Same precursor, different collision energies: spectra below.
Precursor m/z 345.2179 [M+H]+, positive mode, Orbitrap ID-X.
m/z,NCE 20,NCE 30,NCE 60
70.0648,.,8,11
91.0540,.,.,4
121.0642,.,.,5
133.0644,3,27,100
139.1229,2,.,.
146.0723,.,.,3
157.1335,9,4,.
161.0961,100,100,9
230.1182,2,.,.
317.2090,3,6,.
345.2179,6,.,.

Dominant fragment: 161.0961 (C11H13O+) at low energy, 133.0644 (C9H9O+) at high energy.
MS2 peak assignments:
161.0961 C11H13O+, 133.0644 C9H9O+, 70.0648 C4H8N+
Formula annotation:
C20H28N2O3
Best-matching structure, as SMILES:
COc1ccc(C2(C(=O)N3CCC(N(C)C(C)=O)CC3)CCC2)cc1
